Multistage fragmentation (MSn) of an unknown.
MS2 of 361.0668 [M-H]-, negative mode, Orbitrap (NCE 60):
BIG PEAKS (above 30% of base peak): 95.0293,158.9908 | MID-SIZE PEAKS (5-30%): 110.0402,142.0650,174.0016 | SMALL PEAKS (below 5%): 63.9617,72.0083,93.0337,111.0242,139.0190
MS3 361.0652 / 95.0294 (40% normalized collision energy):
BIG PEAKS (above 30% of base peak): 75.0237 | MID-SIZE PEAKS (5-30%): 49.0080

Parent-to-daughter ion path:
C17H14FN2O4S-, minus C11H10N2O4S gives C6H4F-
1. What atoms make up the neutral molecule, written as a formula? C17H15FN2O4S
2. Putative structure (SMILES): O=C(O)C(Cc1c[nH]c2ccccc12)NS(=O)(=O)c1ccc(F)cc1
